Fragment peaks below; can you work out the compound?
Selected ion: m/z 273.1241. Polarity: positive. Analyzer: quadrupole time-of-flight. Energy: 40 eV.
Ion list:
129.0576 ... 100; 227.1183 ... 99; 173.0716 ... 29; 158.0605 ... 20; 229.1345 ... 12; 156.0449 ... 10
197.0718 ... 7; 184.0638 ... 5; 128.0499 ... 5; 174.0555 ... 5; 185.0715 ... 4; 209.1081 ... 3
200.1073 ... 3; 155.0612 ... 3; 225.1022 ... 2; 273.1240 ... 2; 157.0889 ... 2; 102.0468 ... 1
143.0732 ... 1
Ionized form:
[M+H]+
NEUTRAL_LOSSES:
CO2 (carbon dioxide) to 229.1345; CH2O2 (formic acid (or H2O + CO)) to 227.1183
Write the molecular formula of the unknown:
C15H16N2O3
Any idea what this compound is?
3-methyl-2-[(quinolin-6-yl)formamido]butanoic acid
Structure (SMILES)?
CC(C)C(NC(=O)c1ccc2ncccc2c1)C(=O)O
